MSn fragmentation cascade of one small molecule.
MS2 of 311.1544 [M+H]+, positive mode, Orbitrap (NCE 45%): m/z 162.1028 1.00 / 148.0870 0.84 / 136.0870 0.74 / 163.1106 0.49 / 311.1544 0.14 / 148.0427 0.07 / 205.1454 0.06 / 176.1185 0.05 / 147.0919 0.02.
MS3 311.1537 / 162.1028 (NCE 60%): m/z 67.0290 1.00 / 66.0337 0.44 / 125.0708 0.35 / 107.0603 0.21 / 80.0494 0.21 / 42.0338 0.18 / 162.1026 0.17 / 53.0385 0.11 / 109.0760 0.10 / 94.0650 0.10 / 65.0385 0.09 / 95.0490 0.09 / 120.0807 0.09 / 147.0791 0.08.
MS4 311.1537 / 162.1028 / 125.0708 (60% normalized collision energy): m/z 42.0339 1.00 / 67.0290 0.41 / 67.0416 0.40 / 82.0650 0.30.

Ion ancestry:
C14H23N4O2S+, minus C5H11NO2S gives C9H12N3+
1. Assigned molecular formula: C14H22N4O2S
2. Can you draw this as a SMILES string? Cc1cc(C)nc(N2CC(CN(C)S(=O)(=O)C3CC3)C2)n1
